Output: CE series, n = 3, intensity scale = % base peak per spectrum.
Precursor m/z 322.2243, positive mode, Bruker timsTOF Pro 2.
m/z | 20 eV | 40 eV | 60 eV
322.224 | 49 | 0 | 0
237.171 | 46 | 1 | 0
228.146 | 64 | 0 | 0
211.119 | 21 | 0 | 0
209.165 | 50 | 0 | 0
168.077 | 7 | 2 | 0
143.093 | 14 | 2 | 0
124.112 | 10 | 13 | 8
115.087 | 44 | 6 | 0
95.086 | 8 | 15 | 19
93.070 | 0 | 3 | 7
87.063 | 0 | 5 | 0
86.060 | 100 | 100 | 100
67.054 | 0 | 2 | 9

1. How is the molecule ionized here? [M+H]+
2. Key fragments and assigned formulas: 237.171 C12H21N4O+; 228.146 C9H18N5O2+; 211.119 C9H15N4O2+; 209.165 C12H21N2O+; 143.093 C5H11N4O+; 124.112 C8H14N+; 115.087 C5H11N2O+; 95.086 C7H11+
3. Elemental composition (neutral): C16H27N5O2
4. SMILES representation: CC(=O)N1CCN(Cc2nc(N(C)C)no2)CC12CCCCC2
5. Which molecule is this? 1-(4-{[3-(dimethylamino)-1,2,4-oxadiazol-5-yl]methyl}-1,4-diazaspiro[5.5]undecan-1-yl)ethan-1-one
